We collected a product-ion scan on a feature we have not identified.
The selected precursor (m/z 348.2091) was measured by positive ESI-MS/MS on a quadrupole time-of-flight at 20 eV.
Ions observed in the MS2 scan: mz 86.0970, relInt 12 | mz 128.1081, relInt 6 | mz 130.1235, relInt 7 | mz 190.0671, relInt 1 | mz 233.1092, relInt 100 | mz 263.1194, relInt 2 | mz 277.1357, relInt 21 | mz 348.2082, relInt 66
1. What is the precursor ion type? [M+H]+
2. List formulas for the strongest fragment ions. 277.1357 C15H18FN2O2+; 233.1092 C13H14FN2O+; 130.1235 C7H16NO+; 128.1081 C7H14NO+; 86.0970 C5H12N+
3. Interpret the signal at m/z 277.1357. C15H18FN2O2+
4. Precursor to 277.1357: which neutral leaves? C4H9N
5. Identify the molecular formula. C19H26FN3O2
6. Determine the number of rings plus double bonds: 8
7. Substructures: alcohol; tertiary amine; benzene ring; piperidine; aryl fluoride
8. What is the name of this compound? 1-[cyclopropyl(methyl)amino]-3-[4-(6-fluoro-1,2-benzoxazol-3-yl)piperidin-1-yl]propan-2-ol
9. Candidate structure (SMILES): CN(CC(O)CN1CCC(c2noc3cc(F)ccc23)CC1)C1CC1
